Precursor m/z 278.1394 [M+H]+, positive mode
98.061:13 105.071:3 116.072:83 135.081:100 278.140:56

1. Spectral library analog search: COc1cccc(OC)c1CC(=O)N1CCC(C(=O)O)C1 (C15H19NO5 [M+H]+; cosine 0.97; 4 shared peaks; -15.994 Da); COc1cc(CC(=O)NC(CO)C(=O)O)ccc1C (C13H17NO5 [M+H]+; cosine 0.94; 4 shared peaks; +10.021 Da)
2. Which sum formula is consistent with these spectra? C15H19NO4
3. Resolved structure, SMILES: COc1cccc(C(C)C(=O)N2CCC(C(=O)O)C2)c1
4. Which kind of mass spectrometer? Bruker timsTOF Pro 2
5. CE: 20 eV
6. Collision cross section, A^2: 164.6
